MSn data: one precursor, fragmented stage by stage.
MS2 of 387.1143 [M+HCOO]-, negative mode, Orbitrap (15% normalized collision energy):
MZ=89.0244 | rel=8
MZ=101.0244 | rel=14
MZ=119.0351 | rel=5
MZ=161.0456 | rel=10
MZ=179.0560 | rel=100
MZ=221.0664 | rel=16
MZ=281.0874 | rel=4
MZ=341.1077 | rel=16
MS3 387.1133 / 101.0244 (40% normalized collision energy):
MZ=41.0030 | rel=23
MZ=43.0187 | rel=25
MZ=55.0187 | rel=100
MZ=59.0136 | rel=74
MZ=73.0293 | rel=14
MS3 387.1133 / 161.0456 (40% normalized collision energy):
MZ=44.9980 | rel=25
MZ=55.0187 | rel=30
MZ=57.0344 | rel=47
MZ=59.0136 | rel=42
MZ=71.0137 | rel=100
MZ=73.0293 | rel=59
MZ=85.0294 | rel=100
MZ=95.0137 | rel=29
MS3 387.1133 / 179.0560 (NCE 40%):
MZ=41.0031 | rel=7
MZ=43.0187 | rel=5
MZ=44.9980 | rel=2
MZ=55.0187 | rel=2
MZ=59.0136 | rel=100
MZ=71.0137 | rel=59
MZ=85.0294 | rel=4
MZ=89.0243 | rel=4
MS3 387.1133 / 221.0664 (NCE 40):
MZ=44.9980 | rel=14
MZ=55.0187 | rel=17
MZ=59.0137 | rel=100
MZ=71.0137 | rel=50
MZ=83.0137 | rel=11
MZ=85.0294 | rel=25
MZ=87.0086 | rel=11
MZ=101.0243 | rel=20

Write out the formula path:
C13H23O13-, minus C9H18O10 gives C4H5O3-
C13H23O13-, minus C7H14O8 gives C6H9O5-
C13H23O13-, minus C7H12O7 gives C6H11O6-
C13H23O13-, minus C5H10O6 gives C8H13O7-
Question: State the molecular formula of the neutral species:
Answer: C12H22O11
Question: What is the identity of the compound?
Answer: Melibiose, pure
Question: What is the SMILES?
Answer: O=CC(O)C(O)C(O)C(O)COC1OC(CO)C(O)C(O)C1O
